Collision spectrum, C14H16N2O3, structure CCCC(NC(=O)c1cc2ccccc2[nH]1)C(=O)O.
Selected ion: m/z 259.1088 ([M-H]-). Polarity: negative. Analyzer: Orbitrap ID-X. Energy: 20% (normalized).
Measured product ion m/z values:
116.0496(39) (C8H6N-)
215.1173(100) (C13H15N2O-)
259.1070(27) (C14H15N2O3-)
